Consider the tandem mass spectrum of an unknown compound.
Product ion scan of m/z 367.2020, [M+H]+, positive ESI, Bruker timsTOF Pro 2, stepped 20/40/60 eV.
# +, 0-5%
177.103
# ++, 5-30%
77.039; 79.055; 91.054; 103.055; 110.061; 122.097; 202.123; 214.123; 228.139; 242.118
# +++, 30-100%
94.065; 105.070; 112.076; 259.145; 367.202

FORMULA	C22H26N2O3
NAME	rac-(3aR,5R,6aR)-N-({3-[(benzyloxy)methyl]phenyl}methyl)-hexahydro-2H-furo[3,2-b]pyrrole-5-carboxamide
SMILES	O=C(NCc1cccc(COCc2ccccc2)c1)C1CC2OCCC2N1
